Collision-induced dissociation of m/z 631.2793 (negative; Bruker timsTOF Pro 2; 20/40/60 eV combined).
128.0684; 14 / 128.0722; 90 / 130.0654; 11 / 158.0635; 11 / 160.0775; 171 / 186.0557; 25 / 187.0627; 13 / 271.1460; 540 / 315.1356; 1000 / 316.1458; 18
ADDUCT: [2M-H]-
FORMULA: C17H20N2O4
FRAGMENTS: 315.1356 C17H19N2O4-, 271.1460 C16H19N2O2-, 160.0775 C10H10NO-
SMILES: O=C(O)CC1CCCN1C(=O)CN1C(=O)CCc2ccccc21
